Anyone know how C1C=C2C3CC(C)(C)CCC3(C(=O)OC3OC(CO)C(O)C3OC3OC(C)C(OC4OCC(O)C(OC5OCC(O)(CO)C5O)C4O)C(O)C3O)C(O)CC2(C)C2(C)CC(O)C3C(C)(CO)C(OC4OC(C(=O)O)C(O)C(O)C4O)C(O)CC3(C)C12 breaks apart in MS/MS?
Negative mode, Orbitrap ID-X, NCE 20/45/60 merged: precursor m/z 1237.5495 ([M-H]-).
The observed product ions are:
Strong [>30%]: 71.0135 [C3H3O2-] 75.0084 [C2H3O3-] 85.0292 [C4H5O2-] 113.0242 [C5H5O3-]. Medium [5-30%]: 87.0085 [C3H3O3-] 89.0242 [C3H5O3-] 99.0086 [C4H3O3-] 131.0345 [C5H7O4-].
